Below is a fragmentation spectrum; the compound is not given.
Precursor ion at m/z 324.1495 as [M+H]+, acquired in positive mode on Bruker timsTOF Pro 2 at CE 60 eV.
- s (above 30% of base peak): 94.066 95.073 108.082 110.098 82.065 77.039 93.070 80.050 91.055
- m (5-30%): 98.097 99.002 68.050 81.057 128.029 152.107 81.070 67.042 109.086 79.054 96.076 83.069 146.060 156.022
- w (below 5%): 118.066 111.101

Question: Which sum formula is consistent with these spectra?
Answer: C14H21N5O2S
Question: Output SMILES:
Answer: Cc1nnc(SC(C)c2ncc(C(C)(C)C)o2)n1CC(N)=O
